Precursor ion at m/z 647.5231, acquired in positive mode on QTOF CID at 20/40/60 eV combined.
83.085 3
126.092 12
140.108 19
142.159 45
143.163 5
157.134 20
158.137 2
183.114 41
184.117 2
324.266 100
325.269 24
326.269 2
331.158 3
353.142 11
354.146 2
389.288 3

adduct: [2M+H]+
formula: C18H33N3O2
fragments: 324.266 C18H34N3O2+, 183.114 C9H15N2O2+, 157.134 C8H17N2O+, 142.159 C9H20N+, 140.108 C8H14NO+, 126.092 C7H12NO+
smiles: C1CC(C(=O)NC)CCC1NC(=O)NCC1CCCCC1CC
